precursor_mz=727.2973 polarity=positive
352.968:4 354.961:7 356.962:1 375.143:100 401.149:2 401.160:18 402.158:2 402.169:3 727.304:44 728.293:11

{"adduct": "[2M+Na]+", "formula": "C19H20N4O3", "fragments": "375.143 C19H20N4NaO3+", "instrument": "Bruker timsTOF Pro 2", "collision_energy": "20 eV", "ccs": "243.2"}
